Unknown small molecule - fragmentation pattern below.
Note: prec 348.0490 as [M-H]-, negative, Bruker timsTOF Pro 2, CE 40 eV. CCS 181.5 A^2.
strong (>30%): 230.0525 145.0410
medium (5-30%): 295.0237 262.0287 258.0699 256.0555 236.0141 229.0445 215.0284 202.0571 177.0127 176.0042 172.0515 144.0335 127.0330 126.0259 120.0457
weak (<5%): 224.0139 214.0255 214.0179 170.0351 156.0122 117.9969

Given [M-H]-, one obtains M = 348.0490 + 1.0073 = 349.0563 Da.
Only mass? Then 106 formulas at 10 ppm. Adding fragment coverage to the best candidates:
C13H15ClF2N3O2P +1.2 ppm, 94%
C10H10F3N7O2S -1.7 ppm, 94%
C15H15N3O3S2 +2.3 ppm, 99%
C11H14F2N5O2PS -3.2 ppm, 99%
C12H14ClF2N5OS -3.7 ppm, 98%
Tie-break: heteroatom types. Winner C15H15N3O3S2 (+2.3 ppm, RDBE 10); runner-up C11H14F2N5O2PS needs more element kinds.
Taking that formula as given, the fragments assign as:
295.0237 C12H11N2O3S2-, loss of C3H3N
230.0525 C12H10N2OS-, loss of C3H4NO2S
229.0445 C12H9N2OS-, loss of C3H5NO2S
202.0571 C11H10N2S-, loss of C4H4NO3S
127.0330 C5H7N2S-, loss of C10H7NO3S
126.0259 C5H6N2S-, loss of C10H8NO3S
120.0457 C7H6NO-, loss of C8H8N2O2S2
Matched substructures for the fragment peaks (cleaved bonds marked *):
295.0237 *S(=O)(=O)c1cccc(C(=O)Nc2nc(C)c(C)s2)c1
230.0525 *c1cccc(C(=O)Nc2nc(C)c(C)s2)c1
229.0445 *c1cccc(C(=O)Nc2nc(C)c(C)s2)c1
127.0330 *Nc1nc(C)c(C)s1
Formula C15H15N3O3S2 - structure C#CCNS(=O)(=O)c1cccc(C(=O)Nc2nc(C)c(C)s2)c1.
